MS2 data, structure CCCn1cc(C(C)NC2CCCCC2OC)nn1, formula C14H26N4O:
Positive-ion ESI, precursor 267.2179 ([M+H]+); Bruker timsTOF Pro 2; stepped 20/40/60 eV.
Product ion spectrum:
Ion m/z,int
68.050,0.050
77.040,0.075
79.055,0.035
80.051,0.107
81.058,0.066
81.071,0.134
82.066,0.088
91.055,0.078
93.070,0.049
94.066,0.082
95.074,0.074
96.056,0.043
98.097,0.172
108.081,0.063
110.097,1.000
130.123,0.364
138.103,0.280
156.139,0.038
267.218,0.242
